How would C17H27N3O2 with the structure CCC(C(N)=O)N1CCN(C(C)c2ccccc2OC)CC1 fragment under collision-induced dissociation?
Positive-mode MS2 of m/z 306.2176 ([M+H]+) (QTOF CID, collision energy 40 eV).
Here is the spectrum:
m/z (Th)	relative abundance
77.0397	5
79.0555	7
103.0550	9
105.0708	46
120.0578	6
127.1237	20
135.0809	100
Collision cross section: 172.5
